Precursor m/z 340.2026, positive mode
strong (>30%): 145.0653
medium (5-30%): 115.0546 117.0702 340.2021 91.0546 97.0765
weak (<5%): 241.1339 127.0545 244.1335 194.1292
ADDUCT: [M+H]+
NEUTRAL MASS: 339.1947
FORMULA: C20H25N3O2
FRAGMENTS: 145.0653 C10H9O+, 127.0545 C10H7+, 117.0702 C9H9+, 115.0546 C9H7+, 97.0765 C5H9N2+, 91.0546 C7H7+
SMILES: COC1CC(c2nc(C)c(C)[nH]2)N(CC2=Cc3ccccc3OC2)C1
NAME: 2-[(2S,4R)-1-[(2H-chromen-3-yl)methyl]-4-methoxypyrrolidin-2-yl]-4,5-dimethyl-1H-imidazole
INSTRUMENT: Bruker timsTOF Pro 2
COLLISION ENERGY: 20/40/60 eV combined
CCS: 177.8
